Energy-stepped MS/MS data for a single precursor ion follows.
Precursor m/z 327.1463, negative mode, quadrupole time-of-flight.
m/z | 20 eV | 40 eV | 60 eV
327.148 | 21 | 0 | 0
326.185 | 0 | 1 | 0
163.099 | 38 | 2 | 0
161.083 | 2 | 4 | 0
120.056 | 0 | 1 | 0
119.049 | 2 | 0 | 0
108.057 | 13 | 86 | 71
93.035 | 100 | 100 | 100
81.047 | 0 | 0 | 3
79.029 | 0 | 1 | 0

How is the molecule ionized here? [M-H]-. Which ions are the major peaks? 163.099 C8H11N4-, 108.057 C5H6N3-, 93.035 C6H5O-. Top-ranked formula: C17H20N4O3. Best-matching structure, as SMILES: O=C(O)c1ccccc1OCCN1CCN(c2ncccn2)CC1.
